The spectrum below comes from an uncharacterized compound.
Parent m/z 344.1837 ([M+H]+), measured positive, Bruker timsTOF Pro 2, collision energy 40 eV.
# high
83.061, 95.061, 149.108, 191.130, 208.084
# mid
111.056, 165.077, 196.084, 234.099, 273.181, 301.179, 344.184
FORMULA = C16H21N7O2
SMILES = Cn1cc(C2CCCN(c3nc4c(c(=O)[nH]c(=O)n4C)n3C)C2)cn1
